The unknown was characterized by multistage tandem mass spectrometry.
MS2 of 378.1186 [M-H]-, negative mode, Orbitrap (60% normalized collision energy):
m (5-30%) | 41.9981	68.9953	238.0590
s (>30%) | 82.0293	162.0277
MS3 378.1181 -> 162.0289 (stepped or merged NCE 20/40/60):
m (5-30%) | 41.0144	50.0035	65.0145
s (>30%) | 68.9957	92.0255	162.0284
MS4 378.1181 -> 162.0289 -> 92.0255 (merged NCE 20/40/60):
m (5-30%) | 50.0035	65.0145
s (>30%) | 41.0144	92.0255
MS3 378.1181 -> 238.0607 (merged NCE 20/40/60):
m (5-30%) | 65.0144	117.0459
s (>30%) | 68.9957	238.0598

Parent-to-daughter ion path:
C17H15F3N5O2- -(C12H12N2O2)-> C5H3F3N3- -(CHF3)-> C4H2N3-
C17H15F3N5O2- -(C6H8N2O2)-> C11H7F3N3-
Formula	C17H16F3N5O2
Smiles	O=C1CC(CNC(=O)c2cccc(Nc3nccc(C(F)(F)F)n3)c2)CN1
